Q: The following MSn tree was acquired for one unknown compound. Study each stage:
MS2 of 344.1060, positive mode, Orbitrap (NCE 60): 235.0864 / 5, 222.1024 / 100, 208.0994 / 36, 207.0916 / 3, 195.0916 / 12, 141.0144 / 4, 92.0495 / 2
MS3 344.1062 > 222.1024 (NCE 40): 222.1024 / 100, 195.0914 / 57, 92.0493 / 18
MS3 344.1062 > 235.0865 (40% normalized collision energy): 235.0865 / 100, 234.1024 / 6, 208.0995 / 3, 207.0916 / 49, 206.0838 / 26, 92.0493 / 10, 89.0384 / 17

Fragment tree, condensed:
C17H18N3O3S+ -(C3H6O3S)-> C14H12N3+
C17H18N3O3S+ -(C2H7NO2S)-> C15H11N2O+
{"adduct": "[M+H]+", "formula": "C17H17N3O3S", "smiles": "O=S(C)(=O)CC(=O)NCc1ccc(-n2cnc3ccccc32)cc1"}
